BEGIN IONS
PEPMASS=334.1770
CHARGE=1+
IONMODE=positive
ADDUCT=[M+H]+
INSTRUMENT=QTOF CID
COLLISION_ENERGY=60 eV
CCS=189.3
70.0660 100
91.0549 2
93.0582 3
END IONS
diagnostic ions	70.0660 = pyrrolinium (proline/pyrrolidine immonium)
formula	C17H23N3O4
rdbe	8
smiles	Cc1cc(NC(=O)C2CCCN2C(=O)NC(C)C)ccc1C(=O)O
name	2-methyl-4-[(2S)-1-[(propan-2-yl)carbamoyl]pyrrolidine-2-amido]benzoic acid
